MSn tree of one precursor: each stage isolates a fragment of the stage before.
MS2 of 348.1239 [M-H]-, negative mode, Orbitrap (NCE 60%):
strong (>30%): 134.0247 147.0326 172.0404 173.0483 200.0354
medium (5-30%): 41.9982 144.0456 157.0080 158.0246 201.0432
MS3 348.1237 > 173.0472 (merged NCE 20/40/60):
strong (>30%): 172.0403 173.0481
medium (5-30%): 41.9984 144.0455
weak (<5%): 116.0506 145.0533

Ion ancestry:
C21H18NO4- -(C11H11O2)-> C10H7NO2-
What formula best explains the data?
C21H19NO4
Tentative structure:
Cc1ccc(C(=O)C(C)Oc2cccc(NC(=O)c3ccco3)c2)cc1
